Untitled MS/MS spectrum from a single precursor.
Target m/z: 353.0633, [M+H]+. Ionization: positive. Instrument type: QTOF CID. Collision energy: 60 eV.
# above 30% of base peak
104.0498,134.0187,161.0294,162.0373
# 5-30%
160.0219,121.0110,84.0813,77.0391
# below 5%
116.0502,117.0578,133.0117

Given [M+H]+, one obtains M = 353.0633 - 1.0073 = 352.0560 Da.
Neutral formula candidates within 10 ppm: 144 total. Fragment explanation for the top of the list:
C16H12N6S2 -1.3 ppm, 100%
C12H9FN6O6 -2.1 ppm, 100%
C15H16N2O4S2 +2.5 ppm, 100%
Both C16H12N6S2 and C15H16N2O4S2 rationalize the MS/MS pattern to the same extent, and the correct formula is C15H16N2O4S2 (+2.5 ppm, RDBE 9).
Fragment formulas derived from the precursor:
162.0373 C9H8NS+, loss of C6H9NO4S
161.0294 C9H7NS+, loss of C6H10NO4S
160.0219 C9H6NS+, loss of C6H11NO4S
84.0813 C5H10N+, loss of C10H7NO4S2; tetrahydropyridinium (piperidine type)
77.0391 C6H5+, loss of C9H12N2O4S2; phenyl
Here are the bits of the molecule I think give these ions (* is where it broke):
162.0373 *c1csc(-c2ccccc2)n1
161.0294 *c1csc(-c2ccccc2)n1
160.0219 *c1csc(-c2ccccc2)n1
84.0813 *C1CCCCN1*
Spectrum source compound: O=C(O)C1CCCCN1S(=O)(=O)c1csc(-c2ccccc2)n1, C15H16N2O4S2.
